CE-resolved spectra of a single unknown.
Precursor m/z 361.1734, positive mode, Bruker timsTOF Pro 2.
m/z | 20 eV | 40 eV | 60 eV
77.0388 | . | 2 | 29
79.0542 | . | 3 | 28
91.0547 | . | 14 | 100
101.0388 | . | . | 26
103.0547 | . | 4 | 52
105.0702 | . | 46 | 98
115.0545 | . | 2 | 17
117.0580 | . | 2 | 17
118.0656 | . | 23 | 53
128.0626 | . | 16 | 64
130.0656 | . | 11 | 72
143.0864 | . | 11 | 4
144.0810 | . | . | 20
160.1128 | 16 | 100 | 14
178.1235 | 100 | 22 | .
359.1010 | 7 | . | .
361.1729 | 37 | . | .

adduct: [M+H]+
formula: C20H22F2N2O2
smiles: CC1CN(C(=O)NCCc2c(F)cccc2F)CC(c2ccccc2)O1
name: N-[2-(2,6-difluorophenyl)ethyl]-2-methyl-6-phenylmorpholine-4-carboxamide
